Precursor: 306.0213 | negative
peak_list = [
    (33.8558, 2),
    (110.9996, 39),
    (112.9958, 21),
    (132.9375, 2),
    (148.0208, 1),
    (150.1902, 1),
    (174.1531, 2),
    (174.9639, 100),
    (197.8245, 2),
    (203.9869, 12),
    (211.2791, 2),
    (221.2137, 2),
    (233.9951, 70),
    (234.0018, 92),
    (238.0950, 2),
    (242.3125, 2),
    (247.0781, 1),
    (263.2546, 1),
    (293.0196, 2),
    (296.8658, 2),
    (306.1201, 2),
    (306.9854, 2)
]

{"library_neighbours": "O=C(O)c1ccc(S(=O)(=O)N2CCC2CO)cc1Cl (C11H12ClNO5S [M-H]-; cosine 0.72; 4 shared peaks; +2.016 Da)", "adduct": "[M-H]-", "neutral_mass": "307.0281", "candidate_formulas": "C11H14ClNO5S (+1.5 ppm), C15H11F2NS2 (-5.0 ppm), C8H13Cl2F2N3O3 (-5.3 ppm), C9H11Cl2F4N3 (+6.4 ppm), C8H18ClNO5S2 (-9.5 ppm); 71 CHNOPSFCl formulas within 10 ppm", "formula": "C11H14ClNO5S", "fragments": "234.0018 C8H9ClNO3S-; 174.9639 C6H4ClO2S-; 110.9996 C6H4Cl-", "smiles": "COc1ccc(Cl)cc1S(=O)(=O)N(C)CCC(=O)O", "instrument": "Bruker timsTOF Pro 2", "collision_energy": "40 eV", "ccs": "170.3"}
